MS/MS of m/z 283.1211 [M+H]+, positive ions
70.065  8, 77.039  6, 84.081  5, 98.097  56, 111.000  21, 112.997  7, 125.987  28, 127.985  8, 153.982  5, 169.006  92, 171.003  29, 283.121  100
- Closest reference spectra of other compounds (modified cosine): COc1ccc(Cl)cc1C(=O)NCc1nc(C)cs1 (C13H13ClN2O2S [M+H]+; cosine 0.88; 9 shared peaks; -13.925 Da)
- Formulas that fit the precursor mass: C14H19ClN2O2 (+1.1 ppm), C13H19N2O3P (+1.8 ppm), C15H22OS2 (+9.3 ppm); 26 CHNOPSFCl formulas within 10 ppm
- Give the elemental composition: C14H19ClN2O2
- The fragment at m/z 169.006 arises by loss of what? C6H14N2
- Which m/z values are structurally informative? 77.039 = phenyl; 70.065 = pyrrolinium (proline/pyrrolidine immonium)
- List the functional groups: amide; methoxy; tertiary amine; benzene ring; pyrrolidine; aryl chloride
- Elucidated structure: c1(OC)cc(Cl)ccc1C(=O)NCC1CCCN1C
- Molecule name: 4-chloro-2-methoxy-N-[(1-methylpyrrolidin-2-yl)methyl]benzamide
- MS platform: Bruker timsTOF Pro 2
- Which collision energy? 20/40/60 eV combined
- Collision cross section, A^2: 166.6
